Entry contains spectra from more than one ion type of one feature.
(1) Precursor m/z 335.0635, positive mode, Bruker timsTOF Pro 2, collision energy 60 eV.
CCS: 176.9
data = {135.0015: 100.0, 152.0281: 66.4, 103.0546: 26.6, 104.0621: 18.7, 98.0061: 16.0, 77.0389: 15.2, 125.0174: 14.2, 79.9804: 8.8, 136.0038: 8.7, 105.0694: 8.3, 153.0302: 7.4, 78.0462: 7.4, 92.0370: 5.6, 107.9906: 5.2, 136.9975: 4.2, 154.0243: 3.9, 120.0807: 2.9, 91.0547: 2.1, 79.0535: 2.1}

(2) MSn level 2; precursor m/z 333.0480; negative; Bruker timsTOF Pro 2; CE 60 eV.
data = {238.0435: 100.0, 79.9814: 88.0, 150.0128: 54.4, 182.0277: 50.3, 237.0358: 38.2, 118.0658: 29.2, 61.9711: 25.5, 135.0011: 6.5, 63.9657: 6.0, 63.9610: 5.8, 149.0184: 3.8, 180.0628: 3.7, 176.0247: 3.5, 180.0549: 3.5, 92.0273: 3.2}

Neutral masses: 334.0562 from 335.0635 as [M+H]+, 334.0553 from 333.0480 as [M-H]-.
Q: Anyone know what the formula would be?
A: C14H14N4O2S2
Q: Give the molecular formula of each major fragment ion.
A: from the [M+H]+ precursor, 152.0281 C6H6N3S+; 135.0015 C6H3N2S+; 104.0621 C8H8+; 103.0546 C8H7+; 77.0389 C6H5+
Q: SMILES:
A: N(c1ncnc2ccsc12)C(C)c1cccc(S(N)(=O)=O)c1
